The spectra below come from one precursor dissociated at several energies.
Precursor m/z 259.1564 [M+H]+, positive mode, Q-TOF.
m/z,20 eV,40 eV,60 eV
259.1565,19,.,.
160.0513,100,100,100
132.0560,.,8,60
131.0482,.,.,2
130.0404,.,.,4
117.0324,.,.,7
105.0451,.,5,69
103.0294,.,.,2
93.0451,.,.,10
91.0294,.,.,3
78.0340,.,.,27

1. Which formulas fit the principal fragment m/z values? 160.0513 C8H6N3O+, 132.0560 C7H6N3+, 78.0340 C5H4N+
2. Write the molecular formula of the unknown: C14H18N4O
3. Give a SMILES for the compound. c1cn2ncc(C(=O)N3C(C)CCC3C)c2nc1C
